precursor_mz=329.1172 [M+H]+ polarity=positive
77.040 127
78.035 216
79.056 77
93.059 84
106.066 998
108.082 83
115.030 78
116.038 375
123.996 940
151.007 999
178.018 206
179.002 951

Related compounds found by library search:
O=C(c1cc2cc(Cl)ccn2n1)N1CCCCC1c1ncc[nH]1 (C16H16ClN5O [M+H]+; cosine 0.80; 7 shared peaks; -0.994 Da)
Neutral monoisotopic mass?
328.1091
Write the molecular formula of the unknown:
C17H17ClN4O
State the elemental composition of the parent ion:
C17H18ClN4O+
What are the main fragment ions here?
179.002 C8H4ClN2O+, 151.007 C7H4ClN2+, 106.066 C7H8N+
Output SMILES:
CCN(C(=O)c1cc2cc(Cl)ccn2n1)C(C)c1cccnc1
MS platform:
Bruker timsTOF Pro 2
Which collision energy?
60 eV
CCS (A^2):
183.2
